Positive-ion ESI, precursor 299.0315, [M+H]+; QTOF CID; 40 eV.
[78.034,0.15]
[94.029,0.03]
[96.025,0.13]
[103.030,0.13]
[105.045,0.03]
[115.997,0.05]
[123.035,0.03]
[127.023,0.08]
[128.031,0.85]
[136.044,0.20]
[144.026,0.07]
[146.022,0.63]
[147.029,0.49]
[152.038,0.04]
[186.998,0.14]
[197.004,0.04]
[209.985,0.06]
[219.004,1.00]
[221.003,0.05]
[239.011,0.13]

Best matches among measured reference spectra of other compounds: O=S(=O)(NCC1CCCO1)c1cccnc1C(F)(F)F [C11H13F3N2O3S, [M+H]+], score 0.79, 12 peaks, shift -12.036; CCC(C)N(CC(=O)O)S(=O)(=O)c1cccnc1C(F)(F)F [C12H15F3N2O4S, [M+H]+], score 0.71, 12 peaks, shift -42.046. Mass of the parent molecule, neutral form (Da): 298.0235. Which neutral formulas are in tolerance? C11H13ClF2O3S (+0.1 ppm), C9H9F3N2O4S (+2.4 ppm), C14H15ClOS2 (-3.6 ppm), C9H12F2N2O3S2 (-5.1 ppm); 79 CHNOPSFCl formulas within 10 ppm. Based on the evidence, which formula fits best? C9H9F3N2O4S. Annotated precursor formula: C9H10F3N2O4S+. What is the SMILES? C(=O)(O)CCNS(=O)(=O)c1cccnc1C(F)(F)F.
